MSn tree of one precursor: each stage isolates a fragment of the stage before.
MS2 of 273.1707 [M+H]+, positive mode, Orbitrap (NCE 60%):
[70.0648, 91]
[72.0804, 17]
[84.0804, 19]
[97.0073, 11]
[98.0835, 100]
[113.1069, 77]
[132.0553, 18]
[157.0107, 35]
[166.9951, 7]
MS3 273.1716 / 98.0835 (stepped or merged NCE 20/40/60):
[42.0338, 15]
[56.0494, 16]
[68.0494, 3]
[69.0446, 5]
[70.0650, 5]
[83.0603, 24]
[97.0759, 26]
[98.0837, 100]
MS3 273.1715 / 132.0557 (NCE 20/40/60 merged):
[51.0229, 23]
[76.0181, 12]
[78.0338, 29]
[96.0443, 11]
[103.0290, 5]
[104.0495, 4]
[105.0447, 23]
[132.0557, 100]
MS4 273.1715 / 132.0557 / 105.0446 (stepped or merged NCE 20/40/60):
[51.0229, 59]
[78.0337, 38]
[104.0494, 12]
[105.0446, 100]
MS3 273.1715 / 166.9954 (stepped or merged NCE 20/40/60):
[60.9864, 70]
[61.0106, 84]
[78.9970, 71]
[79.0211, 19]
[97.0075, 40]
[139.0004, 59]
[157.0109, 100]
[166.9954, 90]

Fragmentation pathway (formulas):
C15H21N4O+, minus C10H11N2O gives C5H10N2+
C15H21N4O+, minus C8H15NO gives C7H6N3+, minus CHN gives C6H5N2+
formula	C15H20N4O
smiles	CC1CN(Cc2nc(Cc3ccccc3)no2)CCN1
